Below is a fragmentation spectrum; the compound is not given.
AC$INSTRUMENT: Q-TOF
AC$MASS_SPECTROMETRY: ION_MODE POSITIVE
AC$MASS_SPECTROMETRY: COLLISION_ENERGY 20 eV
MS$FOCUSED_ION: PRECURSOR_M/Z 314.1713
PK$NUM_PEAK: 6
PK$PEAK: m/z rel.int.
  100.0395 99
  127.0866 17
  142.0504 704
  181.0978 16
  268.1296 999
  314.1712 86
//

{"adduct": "[M+H]+", "formula": "C14H23N3O5", "smiles": "CCOC(=O)NC1CCCN(C(=O)CCN2CCOC2=O)C1"}
